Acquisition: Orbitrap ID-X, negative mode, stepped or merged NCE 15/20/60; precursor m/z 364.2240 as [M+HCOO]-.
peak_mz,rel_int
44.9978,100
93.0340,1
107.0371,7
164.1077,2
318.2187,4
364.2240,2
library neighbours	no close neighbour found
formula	C18H29N3O2
neutral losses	CH2O2 (formic acid from the adduct) to 318.2187
groups	tertiary amine; urea; benzene ring; piperidine
smiles	CCCCOc1ccc(NC(=O)NCC2CCN(C)CC2)cc1
